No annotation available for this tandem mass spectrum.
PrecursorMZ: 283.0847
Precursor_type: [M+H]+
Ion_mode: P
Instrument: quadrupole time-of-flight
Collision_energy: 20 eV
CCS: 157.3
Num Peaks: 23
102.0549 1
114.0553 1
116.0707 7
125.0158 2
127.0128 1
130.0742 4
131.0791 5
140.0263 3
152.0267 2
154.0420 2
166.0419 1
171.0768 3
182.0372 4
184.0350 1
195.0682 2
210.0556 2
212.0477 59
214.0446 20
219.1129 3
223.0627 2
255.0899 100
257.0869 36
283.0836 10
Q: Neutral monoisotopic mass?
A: 282.0771
Q: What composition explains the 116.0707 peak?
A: C5H10NO2+
Q: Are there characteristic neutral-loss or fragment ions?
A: 125.0158 = chlorobenzyl
Q: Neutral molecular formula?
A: C13H15ClN2O3
Q: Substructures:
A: ester; lactam; methoxy; tertiary amine; benzene ring; piperazine; aryl chloride
Q: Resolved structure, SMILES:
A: C1(c2ccccc2Cl)C(=O)NCCN1CC(=O)OC
